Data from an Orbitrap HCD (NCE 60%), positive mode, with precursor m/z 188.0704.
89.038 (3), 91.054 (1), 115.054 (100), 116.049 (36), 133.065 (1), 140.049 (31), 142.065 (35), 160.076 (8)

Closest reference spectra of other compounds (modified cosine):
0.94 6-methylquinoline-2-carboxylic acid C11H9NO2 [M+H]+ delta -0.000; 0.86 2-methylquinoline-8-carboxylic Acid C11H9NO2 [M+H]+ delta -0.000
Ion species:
[M+H]+
Formulas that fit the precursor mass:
C11H9NO2 (-1.1 ppm), C6H10ClN5 (+3.5 ppm)
Assigned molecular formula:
C11H9NO2
Interpreted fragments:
160.076 C10H10NO+, 142.065 C10H8N+, 140.049 C10H6N+
Candidate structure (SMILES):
Cc1cc(C(=O)O)nc2ccccc12
